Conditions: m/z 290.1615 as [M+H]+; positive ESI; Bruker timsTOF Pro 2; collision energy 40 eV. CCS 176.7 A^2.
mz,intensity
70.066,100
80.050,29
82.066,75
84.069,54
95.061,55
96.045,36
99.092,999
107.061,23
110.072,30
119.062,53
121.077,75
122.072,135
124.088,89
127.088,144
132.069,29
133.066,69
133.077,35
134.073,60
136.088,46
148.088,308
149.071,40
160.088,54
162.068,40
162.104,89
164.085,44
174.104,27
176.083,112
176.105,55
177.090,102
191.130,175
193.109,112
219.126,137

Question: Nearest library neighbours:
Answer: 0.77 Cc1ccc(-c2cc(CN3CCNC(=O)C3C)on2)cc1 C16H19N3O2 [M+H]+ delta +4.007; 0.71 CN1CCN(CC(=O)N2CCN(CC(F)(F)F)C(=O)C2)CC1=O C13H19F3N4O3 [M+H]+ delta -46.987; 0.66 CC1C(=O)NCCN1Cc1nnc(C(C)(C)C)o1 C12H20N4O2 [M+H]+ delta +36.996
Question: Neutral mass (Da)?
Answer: 289.1539
Question: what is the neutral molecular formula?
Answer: C14H19N5O2
Question: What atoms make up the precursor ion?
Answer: C14H20N5O2+
Question: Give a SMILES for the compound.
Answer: Cc1c(-c2cc(CN3CCNC(=O)C3C)on2)cnn1C
